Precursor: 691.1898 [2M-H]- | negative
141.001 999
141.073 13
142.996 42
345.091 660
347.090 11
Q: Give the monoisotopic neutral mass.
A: 346.0987
Q: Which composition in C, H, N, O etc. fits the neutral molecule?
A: C17H18N2O4S
Q: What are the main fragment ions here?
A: 345.091 C17H17N2O4S-; 141.001 C6H5O2S-
Q: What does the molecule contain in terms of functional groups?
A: amide, phenol, sulfonamide, benzene ring, pyrrolidine
Q: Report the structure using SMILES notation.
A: S(=O)(=O)(c1ccccc1)N1CCCC1C(=O)Nc1ccccc1O
Q: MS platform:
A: Bruker timsTOF Pro 2
Q: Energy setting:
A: 40 eV
Q: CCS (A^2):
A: 241.2
